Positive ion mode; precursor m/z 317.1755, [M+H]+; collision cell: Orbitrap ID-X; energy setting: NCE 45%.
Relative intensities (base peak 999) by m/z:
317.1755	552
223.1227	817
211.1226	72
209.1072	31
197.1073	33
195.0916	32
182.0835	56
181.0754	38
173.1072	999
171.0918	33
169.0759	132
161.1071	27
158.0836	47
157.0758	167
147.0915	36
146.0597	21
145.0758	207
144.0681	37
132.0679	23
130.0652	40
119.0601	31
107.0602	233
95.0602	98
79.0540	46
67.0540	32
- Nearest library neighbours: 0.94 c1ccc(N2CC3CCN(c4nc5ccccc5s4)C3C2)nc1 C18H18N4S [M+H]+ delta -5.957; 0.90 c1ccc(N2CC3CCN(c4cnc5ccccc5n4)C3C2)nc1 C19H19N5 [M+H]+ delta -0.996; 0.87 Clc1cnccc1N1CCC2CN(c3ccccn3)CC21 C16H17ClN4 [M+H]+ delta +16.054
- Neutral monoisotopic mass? 316.1688
- Which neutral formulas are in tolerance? C12H24N6O2S (+0.2 ppm), C16H25FO5 (-1.2 ppm), C20H20N4 (-1.8 ppm), C17H26F2OS (+3.1 ppm); 14 CHNOPSFCl formulas within 5 ppm
- Which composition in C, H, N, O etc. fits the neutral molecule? C20H20N4
- Precursor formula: C20H21N4+
- Top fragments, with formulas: 223.1227 C15H15N2+, 211.1226 C14H15N2+, 173.1072 C11H13N2+, 169.0759 C11H9N2+, 157.0758 C10H9N2+, 145.0758 C9H9N2+, 107.0602 C6H7N2+, 95.0602 C5H7N2+
- SMILES: c1cccnc1N1CC2CCN(c3nccc4ccccc34)C2C1
